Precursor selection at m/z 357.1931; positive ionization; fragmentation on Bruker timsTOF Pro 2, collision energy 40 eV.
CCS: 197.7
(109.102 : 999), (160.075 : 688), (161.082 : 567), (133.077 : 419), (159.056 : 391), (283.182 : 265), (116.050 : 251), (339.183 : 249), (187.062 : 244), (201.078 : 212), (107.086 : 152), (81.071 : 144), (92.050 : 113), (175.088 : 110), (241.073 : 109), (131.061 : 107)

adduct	[M+H]+
candidate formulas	C19H24N4O3 (+2.8 ppm), C16H34ClO4P (-7.0 ppm), C12H29FN6OS2 (+8.4 ppm), C17H23F3N4O (+9.6 ppm); 49 CHNOPSFCl formulas within 10 ppm
formula	C19H24N4O3
fragments	339.183 C19H23N4O2+; 187.062 C9H7N4O+; 161.082 C8H9N4+; 160.075 C10H10NO+; 109.102 C8H13+
smiles	CC(CC(=O)O)(C(=O)Nc1cccc(-n2ccnn2)c1)C1CCCCC1
